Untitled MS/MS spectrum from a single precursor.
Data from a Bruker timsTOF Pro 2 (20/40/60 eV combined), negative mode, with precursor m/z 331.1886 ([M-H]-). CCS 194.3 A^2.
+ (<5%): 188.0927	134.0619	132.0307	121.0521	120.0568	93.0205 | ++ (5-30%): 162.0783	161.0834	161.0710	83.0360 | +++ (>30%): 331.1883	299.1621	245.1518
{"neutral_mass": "332.1961", "precursor_ion": "C16H23N6O2-", "fragments": "299.1621 C15H19N6O-, 245.1518 C12H17N6-, 162.0783 C7H8N5-, 161.0834 C8H9N4-", "neutral_losses": "CH4O (methanol) to 299.1621", "formula": "C16H24N6O2", "rdbe": "8", "groups": "amide, methoxy, aniline nitrogen, piperidine, pyrimidine", "name": "1-[4-({5-ethyl-[1,2,4]triazolo[1,5-a]pyrimidin-7-yl}amino)piperidin-1-yl]-3-methoxypropan-1-one", "smiles": "CCc1cc(NC2CCN(C(=O)CCOC)CC2)n2ncnc2n1"}
